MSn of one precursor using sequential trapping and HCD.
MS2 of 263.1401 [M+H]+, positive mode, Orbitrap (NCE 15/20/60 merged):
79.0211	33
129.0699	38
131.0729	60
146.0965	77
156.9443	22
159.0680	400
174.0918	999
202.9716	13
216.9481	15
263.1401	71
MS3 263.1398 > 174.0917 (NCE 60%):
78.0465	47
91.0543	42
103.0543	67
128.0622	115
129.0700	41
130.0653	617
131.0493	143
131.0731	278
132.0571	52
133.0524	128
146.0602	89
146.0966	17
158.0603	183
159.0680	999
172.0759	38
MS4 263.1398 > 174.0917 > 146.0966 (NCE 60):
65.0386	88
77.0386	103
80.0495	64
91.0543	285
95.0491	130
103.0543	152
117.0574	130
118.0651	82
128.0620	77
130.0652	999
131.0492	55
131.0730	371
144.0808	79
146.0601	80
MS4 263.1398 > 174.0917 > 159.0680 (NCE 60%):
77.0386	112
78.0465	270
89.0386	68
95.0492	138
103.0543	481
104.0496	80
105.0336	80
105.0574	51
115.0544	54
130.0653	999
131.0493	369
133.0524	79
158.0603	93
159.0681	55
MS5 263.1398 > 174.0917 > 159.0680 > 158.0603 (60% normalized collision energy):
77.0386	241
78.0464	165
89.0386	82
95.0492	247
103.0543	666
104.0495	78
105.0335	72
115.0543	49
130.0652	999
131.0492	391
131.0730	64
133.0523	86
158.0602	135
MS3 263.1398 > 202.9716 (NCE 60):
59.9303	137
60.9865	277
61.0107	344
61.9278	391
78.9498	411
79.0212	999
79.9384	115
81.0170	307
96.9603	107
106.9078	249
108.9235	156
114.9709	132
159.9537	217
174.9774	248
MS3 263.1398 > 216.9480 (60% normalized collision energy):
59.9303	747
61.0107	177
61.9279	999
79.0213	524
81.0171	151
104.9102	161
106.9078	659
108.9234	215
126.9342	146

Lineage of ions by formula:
C14H19N2O3+ -(C3H7NO2)-> C11H12NO+ -(CO)-> C10H12N+
C14H19N2O3+ -(C3H7NO2)-> C11H12NO+ -(CH3)-> C10H9NO+ -(H)-> C10H8NO+
1. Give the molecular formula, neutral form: C14H18N2O3
2. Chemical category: Tryptamines and derivatives
3. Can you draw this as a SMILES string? COCC(=O)NCCc1c(C)[nH]c2ccc(O)cc12
4. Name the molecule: SPR inhibitor 3
